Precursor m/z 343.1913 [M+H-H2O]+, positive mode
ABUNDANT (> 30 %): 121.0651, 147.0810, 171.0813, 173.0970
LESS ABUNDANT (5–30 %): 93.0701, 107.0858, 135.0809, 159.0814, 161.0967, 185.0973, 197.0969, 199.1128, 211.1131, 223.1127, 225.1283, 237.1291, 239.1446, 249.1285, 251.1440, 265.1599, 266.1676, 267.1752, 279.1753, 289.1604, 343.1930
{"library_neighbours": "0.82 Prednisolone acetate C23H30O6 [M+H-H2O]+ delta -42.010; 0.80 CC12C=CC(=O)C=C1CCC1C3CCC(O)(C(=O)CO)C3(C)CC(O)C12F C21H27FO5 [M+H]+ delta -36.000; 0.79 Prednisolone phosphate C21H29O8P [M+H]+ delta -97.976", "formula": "C21H28O5", "fragments": "223.1127 C16H15O+, 173.0970 C12H13O+, 171.0813 C12H11O+, 147.0810 C10H11O+, 121.0651 C8H9O+", "class": "Lipids and lipid-like molecules > Steroids and steroid derivatives > Hydroxysteroids", "smiles": "CC12C=CC(=O)C=C1CCC1C2C(O)CC2(C)C1CCC2(O)C(=O)CO", "name": "prednisolone", "instrument": "Orbitrap ID-X", "collision_energy": "NCE 30%"}
